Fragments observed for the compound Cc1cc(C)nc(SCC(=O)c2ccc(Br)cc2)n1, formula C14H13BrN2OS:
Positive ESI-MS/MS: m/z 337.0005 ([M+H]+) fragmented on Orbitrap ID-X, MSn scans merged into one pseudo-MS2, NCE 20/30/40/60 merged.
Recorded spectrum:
- Major (> 30 %): 76.0307 [C6H4+]	182.9440 [C7H4BrO+]	182.9552	337.0005 [C14H14BrN2OS+]
- Moderate (5–30 %): 50.0151	75.0228 [C6H3+]	94.0412	153.0479 [C7H9N2S+]	168.9645 [C7H6Br+]	172.9596
- Minor (≤ 5 %): 73.0395	108.0679 [C6H8N2+]	118.0410 [C8H6O+]	154.0556 [C7H10N2S+]	154.9490 [C6H4Br+]	318.9899 [C14H12BrN2S+]
